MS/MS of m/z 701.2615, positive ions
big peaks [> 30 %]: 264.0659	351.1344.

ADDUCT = [2M+H]+
FORMULA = C20H18N2O4
SMILES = O=C(c1ccc2c(c1)C(=O)N(Cc1ccccc1)C2=O)N1CCOCC1
INSTRUMENT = Bruker timsTOF Pro 2
COLLISION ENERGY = 40 eV
CCS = 250.5
